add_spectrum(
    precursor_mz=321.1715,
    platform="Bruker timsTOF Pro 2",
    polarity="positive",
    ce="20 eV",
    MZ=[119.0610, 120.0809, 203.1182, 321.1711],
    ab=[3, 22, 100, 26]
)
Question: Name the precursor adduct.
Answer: [M+H]+
Question: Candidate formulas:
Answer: C19H20N4O (+1.6 ppm), C9H21FN10S (-4.1 ppm), C14H20F4N4 (+5.7 ppm), C12H17FN10 (+6.4 ppm), C16H30ClO2P (-9.3 ppm); 31 CHNOPSFCl formulas within 10 ppm
Question: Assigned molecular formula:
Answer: C19H20N4O
Question: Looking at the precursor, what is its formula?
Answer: C19H21N4O+
Question: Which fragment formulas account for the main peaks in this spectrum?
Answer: 203.1182 C12H15N2O+, 120.0809 C8H10N+
Question: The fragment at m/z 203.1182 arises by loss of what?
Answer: C7H6N2
Question: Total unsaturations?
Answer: 12
Question: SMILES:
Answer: C=CCNC(=O)NCc1ccc(Cn2cnc3ccccc32)cc1
